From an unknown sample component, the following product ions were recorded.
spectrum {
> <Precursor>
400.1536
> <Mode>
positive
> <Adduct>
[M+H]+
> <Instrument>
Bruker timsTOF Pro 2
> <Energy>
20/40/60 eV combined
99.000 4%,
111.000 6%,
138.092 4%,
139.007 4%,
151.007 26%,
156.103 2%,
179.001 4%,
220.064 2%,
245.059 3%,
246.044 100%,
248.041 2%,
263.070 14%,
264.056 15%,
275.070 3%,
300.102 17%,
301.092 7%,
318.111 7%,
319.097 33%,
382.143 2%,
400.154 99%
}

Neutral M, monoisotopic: 399.1462. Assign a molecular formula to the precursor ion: C20H23ClN5O2+. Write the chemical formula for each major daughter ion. 318.111 C15H17ClN5O+, 263.070 C12H12ClN4O+, 246.044 C12H9ClN3O+, 138.092 C8H12NO+, 111.000 C6H4Cl+. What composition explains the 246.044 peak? C12H9ClN3O+. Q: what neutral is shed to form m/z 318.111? C5H6O. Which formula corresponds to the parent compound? C20H22ClN5O2. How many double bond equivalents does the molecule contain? 12. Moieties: amide, benzene ring, aryl chloride. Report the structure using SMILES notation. O=C(NC1CN(C(=O)c2nc(C3CC3)n(-c3ccccc3Cl)n2)C1)C1CCC1. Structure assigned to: N-{1-[1-(2-chlorophenyl)-5-cyclopropyl-1H-1,2,4-triazole-3-carbonyl]azetidin-3-yl}cyclobutanecarboxamide.
